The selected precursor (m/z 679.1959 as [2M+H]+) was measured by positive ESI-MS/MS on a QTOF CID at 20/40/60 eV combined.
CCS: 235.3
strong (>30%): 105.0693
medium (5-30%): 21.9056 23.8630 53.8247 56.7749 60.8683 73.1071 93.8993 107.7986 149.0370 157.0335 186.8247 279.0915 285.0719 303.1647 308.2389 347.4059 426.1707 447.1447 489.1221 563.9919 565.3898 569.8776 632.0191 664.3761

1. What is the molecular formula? C16H16ClF2N3O
2. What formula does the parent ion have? C32H33Cl2F4N6O2+
3. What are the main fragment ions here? 105.0693 C8H9+
4. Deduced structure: Clc1ccccc1C1CC(NC(=O)c2cn(C)nc2C(F)F)C1
